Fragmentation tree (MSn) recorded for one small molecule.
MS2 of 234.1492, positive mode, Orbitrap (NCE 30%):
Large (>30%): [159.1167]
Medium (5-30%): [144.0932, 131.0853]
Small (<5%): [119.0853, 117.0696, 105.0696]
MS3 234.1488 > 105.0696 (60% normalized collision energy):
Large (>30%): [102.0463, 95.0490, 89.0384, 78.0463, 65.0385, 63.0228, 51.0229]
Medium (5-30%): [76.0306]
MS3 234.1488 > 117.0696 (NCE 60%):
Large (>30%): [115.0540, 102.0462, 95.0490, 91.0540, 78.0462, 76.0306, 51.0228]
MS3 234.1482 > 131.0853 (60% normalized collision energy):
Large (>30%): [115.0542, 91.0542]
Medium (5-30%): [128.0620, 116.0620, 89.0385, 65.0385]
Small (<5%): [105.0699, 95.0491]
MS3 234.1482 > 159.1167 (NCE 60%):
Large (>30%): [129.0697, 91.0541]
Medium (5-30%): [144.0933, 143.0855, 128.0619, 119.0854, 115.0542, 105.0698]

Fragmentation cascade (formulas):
C14H20NO2+ -(C6H11NO2)-> C8H9+
C14H20NO2+ -(C5H11NO2)-> C9H9+
C14H20NO2+ -(C4H9NO2)-> C10H11+
C14H20NO2+ -(C2H5NO2)-> C12H15+
Q: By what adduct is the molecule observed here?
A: [M+H]+
Q: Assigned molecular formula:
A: C14H19NO2
Q: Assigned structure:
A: Cc1cccc(C2CCCN2CC(=O)O)c1C
